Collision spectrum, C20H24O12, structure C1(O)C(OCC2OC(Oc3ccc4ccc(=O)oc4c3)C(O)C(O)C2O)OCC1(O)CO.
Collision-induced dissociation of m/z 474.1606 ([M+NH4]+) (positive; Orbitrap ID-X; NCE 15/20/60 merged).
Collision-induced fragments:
mz,intensity,formula
163.0391,100,C9H7O3+
325.0917,78,C15H17O8+
153.0182,7,C7H5O4+
119.0490,5,C8H7O+
107.0489,3,
361.0246,3,
403.0171,2,
